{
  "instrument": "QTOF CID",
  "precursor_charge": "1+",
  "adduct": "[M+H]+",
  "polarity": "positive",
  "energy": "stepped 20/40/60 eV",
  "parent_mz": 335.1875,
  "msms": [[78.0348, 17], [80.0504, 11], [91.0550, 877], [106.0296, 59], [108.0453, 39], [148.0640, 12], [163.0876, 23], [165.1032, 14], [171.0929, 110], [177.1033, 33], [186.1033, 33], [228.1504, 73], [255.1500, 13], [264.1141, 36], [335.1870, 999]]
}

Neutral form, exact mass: 334.1794
Major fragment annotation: 228.1504 C14H18N3+; 171.0929 C11H11N2+; 108.0453 C6H6NO+; 106.0296 C6H4NO+; 91.0550 C7H7+
Neutral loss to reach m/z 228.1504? C6H5NO
Characteristic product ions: 91.0550 = benzyl/tropylium
What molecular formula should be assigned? C20H22N4O
Substructure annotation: amide; benzene ring; pyridine; pyrazole
What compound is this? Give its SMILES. CC(C)N(Cc1cnn(Cc2ccccc2)c1)C(=O)c1cccnc1
